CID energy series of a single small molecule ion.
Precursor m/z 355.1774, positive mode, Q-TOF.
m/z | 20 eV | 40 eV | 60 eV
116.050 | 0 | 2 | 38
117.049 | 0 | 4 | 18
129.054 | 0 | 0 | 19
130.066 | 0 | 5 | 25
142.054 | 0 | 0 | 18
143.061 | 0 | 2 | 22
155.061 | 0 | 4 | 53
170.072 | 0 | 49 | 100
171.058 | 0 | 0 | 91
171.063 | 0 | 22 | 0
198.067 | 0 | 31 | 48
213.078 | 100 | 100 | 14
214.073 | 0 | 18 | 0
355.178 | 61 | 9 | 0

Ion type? [M+H]+. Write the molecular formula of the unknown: C19H22N4O3. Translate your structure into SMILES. CC(C)(C)CC(O)Cc1nc(-c2ccc(Oc3ncccn3)cc2)no1.
